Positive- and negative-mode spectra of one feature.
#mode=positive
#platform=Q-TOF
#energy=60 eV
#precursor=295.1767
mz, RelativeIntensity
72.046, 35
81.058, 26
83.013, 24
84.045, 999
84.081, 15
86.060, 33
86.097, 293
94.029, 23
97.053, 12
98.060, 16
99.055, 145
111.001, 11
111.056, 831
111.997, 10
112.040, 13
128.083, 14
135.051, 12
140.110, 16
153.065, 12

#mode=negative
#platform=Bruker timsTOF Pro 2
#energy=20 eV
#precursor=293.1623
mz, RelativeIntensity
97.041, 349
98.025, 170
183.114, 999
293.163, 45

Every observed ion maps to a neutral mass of 294.1694 from 295.1767 as [M+H]+; 294.1696 from 293.1623 as [M-H]-.
FORMULA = C14H22N4O3
FRAGMENTS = from the [M+H]+ precursor, 111.056 C5H7N2O+, 99.055 C4H7N2O+, 86.097 C5H12N+, 84.045 C4H6NO+, 72.046 C3H6NO+
SMILES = Cc1noc(CCNC(=O)C2CC(=O)N(CC(C)C)C2)n1
